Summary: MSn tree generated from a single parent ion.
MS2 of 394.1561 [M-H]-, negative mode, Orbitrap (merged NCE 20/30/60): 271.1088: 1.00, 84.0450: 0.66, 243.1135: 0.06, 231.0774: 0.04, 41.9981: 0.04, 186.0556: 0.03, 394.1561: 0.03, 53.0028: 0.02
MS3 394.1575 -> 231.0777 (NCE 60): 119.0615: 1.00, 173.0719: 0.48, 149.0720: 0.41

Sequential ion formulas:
C22H21FN3O3- -(C10H10FN)-> C12H11N2O3-
formula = C22H22FN3O3
smiles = O=C(Nc1ccc(CN2CCCC2=O)cc1)C1CC(=O)N(c2ccccc2F)C1
